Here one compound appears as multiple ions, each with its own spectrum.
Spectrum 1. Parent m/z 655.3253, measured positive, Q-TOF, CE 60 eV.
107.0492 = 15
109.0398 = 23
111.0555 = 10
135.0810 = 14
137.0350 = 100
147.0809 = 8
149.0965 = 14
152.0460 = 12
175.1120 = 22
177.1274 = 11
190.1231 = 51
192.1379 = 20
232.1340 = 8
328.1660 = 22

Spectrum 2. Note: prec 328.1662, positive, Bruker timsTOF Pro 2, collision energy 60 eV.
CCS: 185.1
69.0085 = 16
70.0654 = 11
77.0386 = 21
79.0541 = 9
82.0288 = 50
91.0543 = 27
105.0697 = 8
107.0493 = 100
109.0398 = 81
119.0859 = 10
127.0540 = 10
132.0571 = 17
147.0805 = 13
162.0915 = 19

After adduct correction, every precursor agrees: 327.1590 from 655.3253 as [2M+H]+; 327.1589 from 328.1662 as [M+H]+.
1. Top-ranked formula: C18H21N3O3
2. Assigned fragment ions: from the [2M+H]+ precursor, 328.1660 C18H22N3O3+, 190.1231 C12H16NO+, 175.1120 C12H15O+, 137.0350 C6H5N2O2+, 109.0398 C5H5N2O+
3. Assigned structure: CCOc1ccc(C2CCCN2C(=O)Cn2cccnc2=O)cc1
